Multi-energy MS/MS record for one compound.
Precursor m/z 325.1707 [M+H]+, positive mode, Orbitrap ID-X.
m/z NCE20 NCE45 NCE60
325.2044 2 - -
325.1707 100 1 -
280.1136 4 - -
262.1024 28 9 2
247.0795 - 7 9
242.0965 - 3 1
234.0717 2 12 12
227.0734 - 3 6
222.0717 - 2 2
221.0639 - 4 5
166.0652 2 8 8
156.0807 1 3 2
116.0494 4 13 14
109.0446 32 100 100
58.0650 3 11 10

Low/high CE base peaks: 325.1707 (C20H22FN2O+) / 109.0446 (C7H6F+).
1. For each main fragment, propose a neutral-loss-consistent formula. 262.1024 C18H13FN+, 234.0717 C16H9FN+, 116.0494 C8H6N+, 109.0446 C7H6F+, 58.0650 C3H8N+
2. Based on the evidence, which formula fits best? C20H21FN2O
3. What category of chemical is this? Benzenoids > Benzene and substituted derivatives > Phenylbutylamines
4. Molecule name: Escitalopram
5. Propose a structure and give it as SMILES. CN(C)CCCC1(c2ccc(F)cc2)OCc2cc(C#N)ccc21
